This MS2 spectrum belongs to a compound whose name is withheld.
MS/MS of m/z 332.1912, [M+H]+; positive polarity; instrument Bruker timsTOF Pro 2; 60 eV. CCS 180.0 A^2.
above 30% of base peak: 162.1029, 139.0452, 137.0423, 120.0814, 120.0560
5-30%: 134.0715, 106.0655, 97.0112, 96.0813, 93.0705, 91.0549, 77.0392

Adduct [M+H]+ -> M = 332.1912 - 1.0073 = 331.1839 Da
Only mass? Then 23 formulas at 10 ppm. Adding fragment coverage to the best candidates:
C14H26FN5OS -0.9 ppm, 100%
C17H25N5S +2.6 ppm, 100%
C14H23F2N5O2 +5.9 ppm, 75%
C19H23F2N3 -6.3 ppm, 68%
C19H26ClN3 +7.2 ppm, 68%
Parsimony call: C17H25N5S (+2.6 ppm, RDBE 8) beats C14H26FN5OS, which covers the fragments equally but needs more heteroatom kinds.
What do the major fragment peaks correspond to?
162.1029 C9H12N3+, loss of C8H14N2S
139.0452 C7H9NS+, loss of C10H17N4
137.0423 C8H9S+, loss of C9H17N5
134.0715 C7H8N3+, loss of C10H18N2S
120.0560 C6H6N3+, loss of C11H20N2S
96.0813 C6H10N+, loss of C11H16N4S
Which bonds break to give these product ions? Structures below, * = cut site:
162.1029 *CC1CCCN1c1cccnn1
139.0452 *c1cnc(C(C)(C)C)s1
134.0715 *CCCN(*)c1cccnn1
120.0560 *CCN(*)c1cccnn1
Hence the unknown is CC(C)(C)c1ncc(CNCC2CCCN2c2cccnn2)s1, corresponding to C17H25N5S.
